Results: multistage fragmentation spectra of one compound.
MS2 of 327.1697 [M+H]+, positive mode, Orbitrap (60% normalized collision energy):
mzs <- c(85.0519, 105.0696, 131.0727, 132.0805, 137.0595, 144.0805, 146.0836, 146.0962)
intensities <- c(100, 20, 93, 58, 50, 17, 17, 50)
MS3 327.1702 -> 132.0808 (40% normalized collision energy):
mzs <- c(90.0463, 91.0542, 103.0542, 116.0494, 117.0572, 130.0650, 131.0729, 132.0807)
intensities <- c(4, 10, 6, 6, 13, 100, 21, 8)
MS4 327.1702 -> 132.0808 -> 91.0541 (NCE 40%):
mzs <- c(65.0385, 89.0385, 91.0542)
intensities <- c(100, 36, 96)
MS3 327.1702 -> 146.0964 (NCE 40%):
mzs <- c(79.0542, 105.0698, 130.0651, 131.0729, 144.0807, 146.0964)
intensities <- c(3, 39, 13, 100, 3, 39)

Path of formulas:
C19H23N2O3+ -(C10H13NO3)-> C9H10N+ -(C2H3N)-> C7H7+
C19H23N2O3+ -(C9H11NO3)-> C10H12N+
Molecular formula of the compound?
C19H22N2O3
Compound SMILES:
COc1cccc(OCC(=O)N2CCN(C)c3ccccc3C2)c1
